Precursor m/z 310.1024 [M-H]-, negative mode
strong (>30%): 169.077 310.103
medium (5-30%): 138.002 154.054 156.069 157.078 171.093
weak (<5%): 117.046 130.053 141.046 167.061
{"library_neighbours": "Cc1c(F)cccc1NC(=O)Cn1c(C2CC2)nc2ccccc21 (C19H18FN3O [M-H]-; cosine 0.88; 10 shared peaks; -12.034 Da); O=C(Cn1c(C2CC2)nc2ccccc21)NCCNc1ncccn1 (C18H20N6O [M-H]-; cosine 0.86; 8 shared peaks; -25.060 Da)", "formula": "C17H17N3OS", "fragments": "171.093 C11H11N2-; 169.077 C11H9N2-; 157.078 C10H9N2-; 156.069 C10H8N2-; 154.054 C10H6N2-; 141.046 C9H5N2-; 138.002 C6H4NOS-", "smiles": "O=C(Cn1c(C2CC2)nc2ccccc21)NCc1ccsc1", "name": "2-(2-cyclopropyl-1H-1,3-benzodiazol-1-yl)-N-[(thiophen-3-yl)methyl]acetamide", "instrument": "Bruker timsTOF Pro 2", "collision_energy": "stepped 20/40/60 eV", "ccs": "177.2"}
